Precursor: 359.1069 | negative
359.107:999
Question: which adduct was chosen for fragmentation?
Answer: [M-H]-
Question: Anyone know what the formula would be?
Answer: C18H20N2O4S
Question: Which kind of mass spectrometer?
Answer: Orbitrap ID-X
Question: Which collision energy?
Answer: NCE 20
